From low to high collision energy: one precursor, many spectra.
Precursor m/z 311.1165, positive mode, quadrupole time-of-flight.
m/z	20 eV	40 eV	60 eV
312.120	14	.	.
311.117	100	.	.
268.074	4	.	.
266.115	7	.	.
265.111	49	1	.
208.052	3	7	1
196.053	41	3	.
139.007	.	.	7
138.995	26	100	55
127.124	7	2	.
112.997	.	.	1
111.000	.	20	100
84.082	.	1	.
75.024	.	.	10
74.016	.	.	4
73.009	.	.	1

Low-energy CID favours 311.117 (C15H20ClN2O3+), whereas high-energy CID favours 111.000 (C6H4Cl+).
Fragmented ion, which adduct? [M+H]+. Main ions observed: 265.111 C14H18ClN2O+, 196.053 C10H11ClNO+, 138.995 C7H4ClO+, 111.000 C6H4Cl+, 75.024 C6H3+. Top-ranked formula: C15H19ClN2O3. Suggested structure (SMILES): CC(C(=O)O)N1CCCN(C(=O)c2ccc(Cl)cc2)CC1.
